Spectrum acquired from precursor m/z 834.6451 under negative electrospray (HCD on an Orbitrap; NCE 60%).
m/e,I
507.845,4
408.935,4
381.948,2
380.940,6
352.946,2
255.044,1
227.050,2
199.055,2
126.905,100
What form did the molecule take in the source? [M-H]-. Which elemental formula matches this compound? C20H8I4O5. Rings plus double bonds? 15. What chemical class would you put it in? Benzopyrans / 1-benzopyrans. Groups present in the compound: lactone, phenol, benzene ring. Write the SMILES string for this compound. O=C1OC2(c3ccccc31)c1cc(I)c(O)c(I)c1Oc1c2cc(I)c(O)c1I. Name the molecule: Erythrosin B.
